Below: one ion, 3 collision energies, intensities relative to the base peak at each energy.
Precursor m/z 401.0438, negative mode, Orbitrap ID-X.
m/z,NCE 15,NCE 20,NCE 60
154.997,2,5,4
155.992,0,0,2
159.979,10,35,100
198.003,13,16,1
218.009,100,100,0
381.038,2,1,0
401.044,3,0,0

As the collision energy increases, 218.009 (C8H6F2NO2S-) gives way to 159.979 (C6H2F2OS-) as the dominant ion.
Ion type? [M-H]-. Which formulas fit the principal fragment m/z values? 218.009 C8H6F2NO2S-; 198.003 C8H5FNO2S-; 159.979 C6H2F2OS-. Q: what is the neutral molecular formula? C16H16F2N2O4S2. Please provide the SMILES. NC(=O)COc1c(F)cc(SCCNS(=O)(=O)c2ccccc2)cc1F. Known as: PEPA.
